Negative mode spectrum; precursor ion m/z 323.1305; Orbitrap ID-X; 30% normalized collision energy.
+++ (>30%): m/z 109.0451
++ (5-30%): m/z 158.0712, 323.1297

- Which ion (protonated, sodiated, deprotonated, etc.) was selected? [M-H]-
- Give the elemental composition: C18H17FN4O
- Canonical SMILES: Fc1ccc(CC(=O)NCc2cc(-c3ccccn3)nn2C)cc1
